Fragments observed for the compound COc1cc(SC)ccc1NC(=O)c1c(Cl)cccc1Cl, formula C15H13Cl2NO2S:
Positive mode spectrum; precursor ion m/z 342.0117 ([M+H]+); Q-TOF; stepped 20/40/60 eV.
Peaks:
major, above 30% of base peak: 172.957 [C7H3Cl2O+]
moderate, 5-30%: 108.984 [C6H2Cl+],144.961 [C6H3Cl2+]
Ion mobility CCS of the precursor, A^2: 173.8
